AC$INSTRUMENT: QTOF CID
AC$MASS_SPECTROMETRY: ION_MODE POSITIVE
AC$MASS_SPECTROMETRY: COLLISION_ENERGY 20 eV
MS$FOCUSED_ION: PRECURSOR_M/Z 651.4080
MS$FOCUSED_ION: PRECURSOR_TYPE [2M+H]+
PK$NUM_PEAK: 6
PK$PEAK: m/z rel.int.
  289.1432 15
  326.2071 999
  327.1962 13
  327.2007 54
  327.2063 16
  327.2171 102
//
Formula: C16H27N3O4
